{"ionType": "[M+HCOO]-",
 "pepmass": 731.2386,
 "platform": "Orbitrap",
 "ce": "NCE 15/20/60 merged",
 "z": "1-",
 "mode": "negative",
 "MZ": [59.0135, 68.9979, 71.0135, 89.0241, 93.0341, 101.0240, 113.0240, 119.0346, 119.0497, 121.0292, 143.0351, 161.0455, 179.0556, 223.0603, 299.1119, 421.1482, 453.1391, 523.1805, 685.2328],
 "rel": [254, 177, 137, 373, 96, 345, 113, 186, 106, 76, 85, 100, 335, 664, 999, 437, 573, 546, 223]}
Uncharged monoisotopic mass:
686.2422
Identify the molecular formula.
C31H42O17
What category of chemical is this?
Lipids and lipid-like molecules / Saccharolipids
Classify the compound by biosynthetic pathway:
Terpenoids; Monoterpenoids
Report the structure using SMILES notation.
CC=C1C(OC2OC(CO)C(O)C(O)C2O)OC=C(C(=O)OC)C1CC(=O)OCC1OC(OCCc2ccc(O)cc2)C(O)C(O)C1O
What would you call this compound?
Nuezhenide
